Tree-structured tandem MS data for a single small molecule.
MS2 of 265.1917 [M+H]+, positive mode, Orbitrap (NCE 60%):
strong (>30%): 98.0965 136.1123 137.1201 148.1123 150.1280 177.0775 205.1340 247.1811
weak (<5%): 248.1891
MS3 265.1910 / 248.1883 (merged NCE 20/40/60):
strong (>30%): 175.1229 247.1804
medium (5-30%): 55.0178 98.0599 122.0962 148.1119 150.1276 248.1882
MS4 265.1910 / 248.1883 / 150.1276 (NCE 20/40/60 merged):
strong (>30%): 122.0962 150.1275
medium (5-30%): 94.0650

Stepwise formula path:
C15H25N2O2+, minus HO gives C15H24N2O+, minus C5H8NO gives C10H16N+
Proposed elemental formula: C15H24N2O2. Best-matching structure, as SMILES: O=C1CCCC2C3CCC[N+]4([O-])CCCC(CN12)C34. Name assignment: Oxymatrine. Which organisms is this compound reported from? Sophora flavescens, Sophora tonkinensis, Sophora alopecuroides, Sophora pachycarpa and others.
